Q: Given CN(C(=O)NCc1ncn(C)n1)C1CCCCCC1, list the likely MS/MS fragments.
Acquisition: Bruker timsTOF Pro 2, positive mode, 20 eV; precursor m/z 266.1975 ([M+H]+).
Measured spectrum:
+++ (30-100%)	97.102 [C7H13+]; 113.083 [C4H9N4+]; 128.144 [C8H18N+]; 139.062 [C5H7N4O+]; 266.198 [C13H24N5O+]
++ (5-30%)	96.056 [C4H6N3+]; 154.123 [C9H16NO+]
+ (0-5%)	170.104 [C6H12N5O+]
CCS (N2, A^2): 165.2
